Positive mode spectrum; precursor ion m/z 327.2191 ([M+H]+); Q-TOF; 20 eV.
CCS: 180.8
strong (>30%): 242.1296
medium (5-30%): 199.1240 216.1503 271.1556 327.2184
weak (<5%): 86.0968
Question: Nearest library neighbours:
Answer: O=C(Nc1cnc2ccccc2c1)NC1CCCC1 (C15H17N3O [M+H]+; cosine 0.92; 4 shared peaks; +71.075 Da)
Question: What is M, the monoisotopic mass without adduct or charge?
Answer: 326.2107
Question: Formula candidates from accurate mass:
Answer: C17H31N2O2P (-1.5 ppm), C9H27FN10S (-2.0 ppm), C19H26N4O (+3.6 ppm), C9H24F2N10O (+4.8 ppm), C19H34S2 (+5.0 ppm); 18 CHNOPSFCl formulas within 10 ppm
Question: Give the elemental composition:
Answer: C19H26N4O
Question: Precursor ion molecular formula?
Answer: C19H27N4O+
Question: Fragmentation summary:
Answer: 271.1556 C15H19N4O+, 242.1296 C14H16N3O+, 216.1503 C13H18N3+, 199.1240 C13H15N2+, 86.0968 C5H12N+
Question: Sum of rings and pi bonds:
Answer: 9
Question: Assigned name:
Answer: 2,2-dimethyl-N-{[1-(3-phenylpropyl)-1H-imidazol-2-yl]methyl}azetidine-1-carboxamide
Question: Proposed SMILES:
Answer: CC1(C)CCN1C(=O)NCc1nccn1CCCc1ccccc1
